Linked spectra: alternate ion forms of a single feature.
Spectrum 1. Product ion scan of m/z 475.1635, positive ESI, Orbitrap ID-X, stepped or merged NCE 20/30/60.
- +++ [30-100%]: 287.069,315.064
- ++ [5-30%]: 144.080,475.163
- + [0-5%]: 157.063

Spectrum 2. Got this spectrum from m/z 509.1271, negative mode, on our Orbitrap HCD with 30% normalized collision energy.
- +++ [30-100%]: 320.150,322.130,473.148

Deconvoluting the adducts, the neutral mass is 474.1562 from 475.1635 as [M+H]+; 474.1577 from 509.1271 as [M+Cl]-.
FORMULA	C25H23ClN6O2
FRAGMENTS	from the [M+Cl]- precursor, 473.148 C25H22ClN6O2-, 322.130 C17H16N5O2-
SMILES	O=C(CCCc1nnc2c(=O)n(-c3ccc(Cl)cc3)ccn12)NCCc1c[nH]c2ccccc12
NAME	4-[7-(4-CHLOROPHENYL)-8-OXO-7H,8H-[1,2,4]TRIAZOLO[4,3-A]PYRAZIN-3-YL]-N-[2-(1H-INDOL-3-YL)ETHYL]BUTANAMIDE
